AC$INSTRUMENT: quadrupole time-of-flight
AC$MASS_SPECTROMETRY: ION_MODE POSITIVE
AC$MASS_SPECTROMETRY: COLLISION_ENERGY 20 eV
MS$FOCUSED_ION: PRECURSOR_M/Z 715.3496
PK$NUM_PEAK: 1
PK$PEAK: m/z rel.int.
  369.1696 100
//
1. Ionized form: [2M+Na]+
2. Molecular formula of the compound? C21H22N4O
